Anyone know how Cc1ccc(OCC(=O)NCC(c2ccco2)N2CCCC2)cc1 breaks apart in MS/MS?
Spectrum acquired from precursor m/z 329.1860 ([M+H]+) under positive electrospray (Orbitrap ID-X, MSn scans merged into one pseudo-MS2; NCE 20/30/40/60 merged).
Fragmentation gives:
51.0229  7 <C4H3+>
55.0177  8 <C3H3O+>
65.0385  19 <C5H5+>
67.0541  9 <C5H7+>
72.0804  20 <C4H10N+>
77.0384  6 <C6H5+>
82.0650  6 <C5H8N+>
91.0541  37 <C7H7+>
93.0697  21 <C7H9+>
94.0650  21 <C6H8N+>
95.0490  10 <C6H7O+>
109.0646  8 <C7H9O+>
110.0598  9 <C6H8NO+>
119.0602  11 <C7H7N2+>
121.0646  29 <C8H9O+>
122.0598  35 <C7H8NO+>
151.0623  7 <C8H9NO2+>
201.0907  5
258.1121  100 <C15H16NO3+>
329.1841  12 <C19H25N2O3+>
